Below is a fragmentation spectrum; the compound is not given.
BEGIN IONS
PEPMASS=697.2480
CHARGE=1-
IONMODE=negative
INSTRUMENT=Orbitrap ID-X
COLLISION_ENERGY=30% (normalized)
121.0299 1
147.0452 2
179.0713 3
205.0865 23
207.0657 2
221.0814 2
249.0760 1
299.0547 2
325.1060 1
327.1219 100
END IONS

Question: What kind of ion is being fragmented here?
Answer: [M-H]-
Question: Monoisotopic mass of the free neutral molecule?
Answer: 698.2575
Question: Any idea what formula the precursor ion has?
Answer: C36H41O14-
Question: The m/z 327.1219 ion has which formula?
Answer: C19H19O5-
Question: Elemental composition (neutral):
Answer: C36H42O14
Question: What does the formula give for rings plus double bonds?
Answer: 16
Question: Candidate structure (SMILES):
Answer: COc1ccc(C=CC(=O)OCC2OC(OC(CCc3ccc(O)c(O)c3)CC(=O)CCc3ccc(O)c(O)c3)C(O)C(O)C2O)cc1OC
